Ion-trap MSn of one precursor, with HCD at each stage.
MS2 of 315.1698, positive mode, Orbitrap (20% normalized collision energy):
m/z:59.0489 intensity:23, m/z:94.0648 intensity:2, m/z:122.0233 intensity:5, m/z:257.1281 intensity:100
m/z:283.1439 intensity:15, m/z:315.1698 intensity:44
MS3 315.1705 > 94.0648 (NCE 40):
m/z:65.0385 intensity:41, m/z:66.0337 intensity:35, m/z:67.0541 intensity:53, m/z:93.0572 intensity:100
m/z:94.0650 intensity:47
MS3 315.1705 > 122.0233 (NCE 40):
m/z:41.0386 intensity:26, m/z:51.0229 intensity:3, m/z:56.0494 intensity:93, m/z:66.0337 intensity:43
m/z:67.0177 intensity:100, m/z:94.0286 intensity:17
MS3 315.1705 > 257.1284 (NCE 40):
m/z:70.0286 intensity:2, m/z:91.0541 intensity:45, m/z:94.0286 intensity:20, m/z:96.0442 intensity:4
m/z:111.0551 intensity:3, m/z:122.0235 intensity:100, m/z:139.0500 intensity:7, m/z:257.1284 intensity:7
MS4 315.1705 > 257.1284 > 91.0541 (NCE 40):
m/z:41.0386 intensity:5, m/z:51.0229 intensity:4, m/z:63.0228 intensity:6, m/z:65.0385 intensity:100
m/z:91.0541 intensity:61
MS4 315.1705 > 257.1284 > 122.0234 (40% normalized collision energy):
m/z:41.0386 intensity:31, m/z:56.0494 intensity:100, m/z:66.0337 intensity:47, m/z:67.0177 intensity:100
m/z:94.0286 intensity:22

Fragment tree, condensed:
C18H23N2O3+ -(C12H15NO3)-> C6H8N+
C18H23N2O3+ -(C12H19NO)-> C6H4NO2+
C18H23N2O3+ -(C3H6O)-> C15H17N2O2+ -(C8H10N2O2)-> C7H7+
C18H23N2O3+ -(C3H6O)-> C15H17N2O2+ -(C9H13N)-> C6H4NO2+
1. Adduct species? [M+H]+
2. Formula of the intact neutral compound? C18H22N2O3
3. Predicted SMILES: COCCOc1cc(C(=O)NCCCc2ccccc2)ccn1
4. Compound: 2-(2-methoxyethoxy)-N-(3-phenylpropyl)isonicotinamide
